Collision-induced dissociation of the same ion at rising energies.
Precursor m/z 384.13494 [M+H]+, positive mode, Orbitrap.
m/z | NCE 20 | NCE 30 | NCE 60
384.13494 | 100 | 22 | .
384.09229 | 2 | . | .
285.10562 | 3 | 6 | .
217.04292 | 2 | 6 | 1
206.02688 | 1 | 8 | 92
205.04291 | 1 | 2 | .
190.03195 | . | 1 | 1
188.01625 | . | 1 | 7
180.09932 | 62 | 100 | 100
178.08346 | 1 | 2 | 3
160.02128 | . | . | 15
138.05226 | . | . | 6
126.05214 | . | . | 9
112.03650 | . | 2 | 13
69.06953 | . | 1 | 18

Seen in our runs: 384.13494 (C18H21F3N3OS+) tops the low-energy scan, 180.09932 (C8H13F3N+) tops the high-energy scan.
fragments	180.09932 C8H13F3N+; 160.02128 C9H6NS+; 112.03650 C3H5F3N+; 69.06953 C5H9+
formula	C18H20F3N3OS
smiles	O=C(NCC1CCN(CC(F)(F)F)CC1)c1csc(-c2ccccc2)n1
